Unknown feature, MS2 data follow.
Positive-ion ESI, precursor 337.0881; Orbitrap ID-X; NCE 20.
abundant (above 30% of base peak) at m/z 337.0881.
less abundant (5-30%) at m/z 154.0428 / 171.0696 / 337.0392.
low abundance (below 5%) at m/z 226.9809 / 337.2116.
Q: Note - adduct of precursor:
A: [M+H]+
Q: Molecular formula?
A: C15H17ClN4OS
Q: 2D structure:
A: Cc1nnc(N2CC(NC(=O)CCc3cccc(Cl)c3)C2)s1
